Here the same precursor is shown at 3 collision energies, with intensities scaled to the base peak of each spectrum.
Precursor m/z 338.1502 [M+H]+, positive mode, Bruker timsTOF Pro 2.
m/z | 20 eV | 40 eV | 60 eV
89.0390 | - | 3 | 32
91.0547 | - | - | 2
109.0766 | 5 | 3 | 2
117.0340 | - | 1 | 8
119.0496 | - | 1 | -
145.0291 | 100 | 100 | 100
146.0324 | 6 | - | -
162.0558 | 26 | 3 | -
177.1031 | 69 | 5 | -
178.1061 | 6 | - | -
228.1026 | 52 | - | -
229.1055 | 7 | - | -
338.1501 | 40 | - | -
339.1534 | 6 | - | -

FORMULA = C19H19N3O3
SMILES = C1CC1c1nc(C2(NC(=O)c3coc4ccccc34)CCCC2)no1
NAME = N-[1-(5-cyclopropyl-1,2,4-oxadiazol-3-yl)cyclopentyl]-1-benzofuran-3-carboxamide
